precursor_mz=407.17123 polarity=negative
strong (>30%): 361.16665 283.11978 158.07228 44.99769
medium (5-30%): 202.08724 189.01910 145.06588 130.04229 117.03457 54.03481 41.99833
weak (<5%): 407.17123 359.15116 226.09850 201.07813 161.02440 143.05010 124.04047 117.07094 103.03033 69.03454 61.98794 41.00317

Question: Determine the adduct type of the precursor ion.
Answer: [M+HCOO]-
Question: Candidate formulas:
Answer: C14H19FN10O (+0.8 ppm), C19H21F3N4 (+3.3 ppm), C21H22N4O2 (-3.4 ppm); 35 CHNOPSFCl formulas within 5 ppm
Question: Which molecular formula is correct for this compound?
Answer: C21H22N4O2
Question: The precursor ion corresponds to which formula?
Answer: C22H23N4O4-
Question: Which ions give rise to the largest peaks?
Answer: 361.16665 C21H21N4O2-, 283.11978 C15H15N4O2-, 202.08724 C12H12NO2-, 158.07228 C9H8N3-, 145.06588 C10H9O-, 130.04229 C9H6O-, 117.03457 C8H5O-, 41.99833 CNO-
Question: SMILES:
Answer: Cn1cc(C(=O)NCC2(C(O)c3ccccc3)CC2)c(-c2cccnc2)n1
Question: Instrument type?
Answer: Orbitrap ID-X, MSn scans merged into one pseudo-MS2
Question: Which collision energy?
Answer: merged NCE 15/20/40/60
